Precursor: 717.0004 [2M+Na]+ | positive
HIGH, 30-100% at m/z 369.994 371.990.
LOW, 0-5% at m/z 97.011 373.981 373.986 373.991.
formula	C13H14ClNO4S2
smiles	N(Cc1cccs1)S(=O)(=O)c1cc(OC)c(Cl)cc1OC
instrument	Bruker timsTOF Pro 2
collision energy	20 eV
ccs	244.2
